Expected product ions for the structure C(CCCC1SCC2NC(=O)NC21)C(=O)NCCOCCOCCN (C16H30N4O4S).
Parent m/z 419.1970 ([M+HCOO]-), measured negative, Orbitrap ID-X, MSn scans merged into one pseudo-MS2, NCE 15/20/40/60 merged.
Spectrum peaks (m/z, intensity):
| m/z | Relative intensity | label |
| ---: | ---: | ---: |
| 41.9983 | 0.15 | CNO- |
| 44.9977 | 0.52 |  |
| 327.2022 | 0.26 | C15H27N4O4- |
| 339.2022 | 0.02 | C16H27N4O4- |
| 373.1897 | 1.00 | C16H29N4O4S- |
